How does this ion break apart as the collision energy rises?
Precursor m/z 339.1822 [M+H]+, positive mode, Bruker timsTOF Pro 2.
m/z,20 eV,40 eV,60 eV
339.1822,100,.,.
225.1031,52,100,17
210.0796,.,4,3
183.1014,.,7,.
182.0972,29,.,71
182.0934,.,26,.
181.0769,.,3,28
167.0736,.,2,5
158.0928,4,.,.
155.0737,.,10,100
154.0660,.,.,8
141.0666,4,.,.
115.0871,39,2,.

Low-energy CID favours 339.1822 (C19H23N4O2+), whereas high-energy CID favours 155.0737 (C11H9N+).
{"fragments": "225.1031 C14H13N2O+, 182.0972 C13H12N+, 182.0934 C8H12N3O2+, 181.0769 C12H9N2+, 155.0737 C11H9N+, 115.0871 C5H11N2O+", "formula": "C19H22N4O2", "smiles": "CC(=O)NC1CN(C(=O)NC(C)c2ccc(-c3ccncc3)cc2)C1", "name": "3-acetamido-N-{1-[4-(pyridin-4-yl)phenyl]ethyl}azetidine-1-carboxamide"}
